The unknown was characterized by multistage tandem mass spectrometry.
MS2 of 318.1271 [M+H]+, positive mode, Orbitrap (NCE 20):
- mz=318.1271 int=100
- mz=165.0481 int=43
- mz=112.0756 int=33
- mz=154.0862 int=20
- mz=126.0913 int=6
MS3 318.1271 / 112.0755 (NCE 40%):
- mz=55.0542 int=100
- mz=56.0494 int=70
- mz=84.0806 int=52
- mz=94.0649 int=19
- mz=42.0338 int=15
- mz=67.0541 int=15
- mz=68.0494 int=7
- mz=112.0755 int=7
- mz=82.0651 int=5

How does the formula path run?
C16H20N3O2S+, minus C10H10N2OS gives C6H10NO+
- Elemental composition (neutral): C16H19N3O2S
- Give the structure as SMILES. C1CC(C(=O)Nc2nc3c(C)cccc3s2)CCN1C(C)=O
